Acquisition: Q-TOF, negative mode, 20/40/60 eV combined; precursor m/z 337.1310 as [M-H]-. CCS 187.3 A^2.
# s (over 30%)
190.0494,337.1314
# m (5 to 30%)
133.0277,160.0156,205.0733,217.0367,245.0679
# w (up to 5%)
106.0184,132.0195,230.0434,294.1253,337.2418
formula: C18H18N4O3
smiles: Cn1c(=O)c2cc(NC(=O)CCc3ccccc3)cnc2n(C)c1=O
